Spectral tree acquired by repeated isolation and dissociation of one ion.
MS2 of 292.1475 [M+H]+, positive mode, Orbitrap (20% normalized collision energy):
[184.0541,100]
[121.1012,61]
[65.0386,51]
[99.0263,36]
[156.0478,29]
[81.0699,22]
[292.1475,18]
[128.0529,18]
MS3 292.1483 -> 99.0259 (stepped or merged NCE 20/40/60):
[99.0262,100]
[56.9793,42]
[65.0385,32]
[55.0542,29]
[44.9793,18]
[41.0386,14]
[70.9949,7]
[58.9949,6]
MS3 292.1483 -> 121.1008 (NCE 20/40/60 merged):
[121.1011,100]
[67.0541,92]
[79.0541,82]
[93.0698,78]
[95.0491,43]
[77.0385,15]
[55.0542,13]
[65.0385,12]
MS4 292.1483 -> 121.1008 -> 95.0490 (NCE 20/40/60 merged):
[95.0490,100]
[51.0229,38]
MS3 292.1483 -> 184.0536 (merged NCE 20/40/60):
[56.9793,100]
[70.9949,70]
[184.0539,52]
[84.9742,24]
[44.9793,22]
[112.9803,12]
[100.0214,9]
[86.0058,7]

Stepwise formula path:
C15H22N3OS+ -(C6H9N3OS)-> C9H13+
C15H22N3OS+ -(C8H12)-> C7H10N3OS+
Question: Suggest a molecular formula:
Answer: C15H21N3OS
Question: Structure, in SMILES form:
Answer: O=C(c1csnn1)N(CCC1CC2CCC1C2)C1CC1
